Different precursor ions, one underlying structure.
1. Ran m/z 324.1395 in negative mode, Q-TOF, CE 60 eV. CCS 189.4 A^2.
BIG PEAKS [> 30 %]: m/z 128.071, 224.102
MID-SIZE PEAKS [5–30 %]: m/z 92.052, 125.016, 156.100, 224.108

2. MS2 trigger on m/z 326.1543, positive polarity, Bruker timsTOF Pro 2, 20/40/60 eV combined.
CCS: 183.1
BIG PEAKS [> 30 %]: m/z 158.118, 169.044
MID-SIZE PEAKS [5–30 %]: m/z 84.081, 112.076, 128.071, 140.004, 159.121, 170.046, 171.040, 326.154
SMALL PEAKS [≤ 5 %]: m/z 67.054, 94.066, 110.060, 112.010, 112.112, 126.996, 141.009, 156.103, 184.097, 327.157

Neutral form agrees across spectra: 325.1468 from 324.1395 as [M-H]-; 325.1470 from 326.1543 as [M+H]+.
{"formula": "C15H23N3O3S", "fragments": "from the [M+H]+ precursor, 169.044 C7H9N2OS+, 158.118 C8H16NO2+, 140.004 C5H4N2OS+, 112.076 C6H10NO+, 84.081 C5H10N+", "smiles": "CCCc1csc(NC(=O)N2CCC(C(=O)OCC)CC2)n1"}
